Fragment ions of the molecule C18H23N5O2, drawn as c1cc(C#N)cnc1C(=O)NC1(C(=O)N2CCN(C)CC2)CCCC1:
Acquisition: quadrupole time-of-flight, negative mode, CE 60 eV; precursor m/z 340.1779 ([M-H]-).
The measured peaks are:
质荷比;相对强度;归属
103.0303;100;C6H3N2-
141.0439;11;
218.1299;6;C12H16N3O-
CCS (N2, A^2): 183.8
